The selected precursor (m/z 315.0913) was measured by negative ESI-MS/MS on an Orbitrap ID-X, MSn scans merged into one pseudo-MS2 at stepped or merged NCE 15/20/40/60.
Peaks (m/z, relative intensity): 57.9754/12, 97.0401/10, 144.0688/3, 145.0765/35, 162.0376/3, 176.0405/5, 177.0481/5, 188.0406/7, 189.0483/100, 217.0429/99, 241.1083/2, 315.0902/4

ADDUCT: [M-H]-
FORMULA: C15H16N4O2S
RDBE: 10
GROUPS: amide; thioether; benzene ring; imidazole
SMILES: Cc1cc(NC(=O)CSc2nc3cc(C)c(C)cc3[nH]2)no1
